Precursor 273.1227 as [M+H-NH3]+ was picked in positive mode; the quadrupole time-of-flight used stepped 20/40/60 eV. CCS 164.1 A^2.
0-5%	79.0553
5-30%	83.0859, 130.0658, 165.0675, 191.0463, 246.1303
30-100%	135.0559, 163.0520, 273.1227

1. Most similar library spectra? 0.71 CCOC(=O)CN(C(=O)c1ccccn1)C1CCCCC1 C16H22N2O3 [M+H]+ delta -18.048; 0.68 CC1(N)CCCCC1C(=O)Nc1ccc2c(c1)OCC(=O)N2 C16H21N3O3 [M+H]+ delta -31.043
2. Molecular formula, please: C15H19N3O3
3. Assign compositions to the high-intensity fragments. 191.0463 C9H7N2O3+; 163.0520 C8H7N2O2+; 135.0559 C7H7N2O+
4. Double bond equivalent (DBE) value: 8
5. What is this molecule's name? 3-amino-N-(3-oxo-3,4-dihydro-2H-1,4-benzoxazin-7-yl)cyclohexane-1-carboxamide
6. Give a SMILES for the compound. NC1CCCC(C(=O)Nc2ccc3c(c2)OCC(=O)N3)C1
